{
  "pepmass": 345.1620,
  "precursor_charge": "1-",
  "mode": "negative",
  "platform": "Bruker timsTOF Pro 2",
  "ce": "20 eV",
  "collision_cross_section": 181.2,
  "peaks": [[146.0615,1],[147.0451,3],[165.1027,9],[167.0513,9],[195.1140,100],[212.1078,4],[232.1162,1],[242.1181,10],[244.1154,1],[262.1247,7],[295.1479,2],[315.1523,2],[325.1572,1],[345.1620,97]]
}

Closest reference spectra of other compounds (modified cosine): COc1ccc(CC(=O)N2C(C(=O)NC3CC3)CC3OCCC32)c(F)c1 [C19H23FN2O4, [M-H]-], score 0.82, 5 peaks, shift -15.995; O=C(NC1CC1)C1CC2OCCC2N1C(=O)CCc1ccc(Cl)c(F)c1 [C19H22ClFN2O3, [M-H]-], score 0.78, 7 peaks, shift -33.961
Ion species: [M-H]-
What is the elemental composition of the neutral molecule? C19H23FN2O3
Structure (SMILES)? O=C(NC1CC1)C1CC2OCCC2N1C(=O)CCc1ccccc1F
